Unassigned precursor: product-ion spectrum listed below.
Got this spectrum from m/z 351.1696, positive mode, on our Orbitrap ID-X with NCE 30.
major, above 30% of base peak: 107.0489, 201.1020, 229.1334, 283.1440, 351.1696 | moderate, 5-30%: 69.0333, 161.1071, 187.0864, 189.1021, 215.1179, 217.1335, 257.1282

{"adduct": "[M+H]+", "formula": "C21H22N2O3", "groups": "amide, benzene ring", "smiles": "O=C(COc1ccccc1)Nc1ccc2c(c1)N(C(=O)C1CC1)CCC2"}
